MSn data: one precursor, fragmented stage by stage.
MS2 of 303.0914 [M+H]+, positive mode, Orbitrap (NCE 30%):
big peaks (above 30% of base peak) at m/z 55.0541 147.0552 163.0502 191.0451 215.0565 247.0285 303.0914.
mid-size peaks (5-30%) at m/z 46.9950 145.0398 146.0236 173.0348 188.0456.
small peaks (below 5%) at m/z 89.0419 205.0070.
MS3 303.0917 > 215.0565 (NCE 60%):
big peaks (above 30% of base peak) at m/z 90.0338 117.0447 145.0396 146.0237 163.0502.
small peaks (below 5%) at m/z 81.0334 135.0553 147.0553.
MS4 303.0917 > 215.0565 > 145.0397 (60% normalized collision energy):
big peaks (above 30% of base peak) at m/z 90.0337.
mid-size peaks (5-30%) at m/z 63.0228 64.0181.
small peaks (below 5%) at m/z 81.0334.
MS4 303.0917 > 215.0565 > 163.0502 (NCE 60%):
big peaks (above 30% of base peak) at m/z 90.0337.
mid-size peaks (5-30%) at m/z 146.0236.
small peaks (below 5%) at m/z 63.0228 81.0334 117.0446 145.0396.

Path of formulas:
C14H15N4O2S+ -(C4H8S)-> C10H7N4O2+ -(C2N2)-> C8H7N2O2+
- Molecular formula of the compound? C14H14N4O2S
- Structure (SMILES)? CCCCSc1nc(=O)c2nc3ccccc3c(=O)n2[nH]1
